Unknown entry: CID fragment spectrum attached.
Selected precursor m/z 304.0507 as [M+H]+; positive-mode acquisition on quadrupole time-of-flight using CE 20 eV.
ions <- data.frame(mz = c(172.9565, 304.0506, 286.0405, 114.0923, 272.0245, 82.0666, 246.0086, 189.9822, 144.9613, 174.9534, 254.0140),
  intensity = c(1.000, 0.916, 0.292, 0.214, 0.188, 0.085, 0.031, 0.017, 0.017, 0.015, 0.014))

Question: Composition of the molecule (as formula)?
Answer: C13H15Cl2NO3
Question: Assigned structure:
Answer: COC1CC(CO)N(C(=O)c2cc(Cl)ccc2Cl)C1
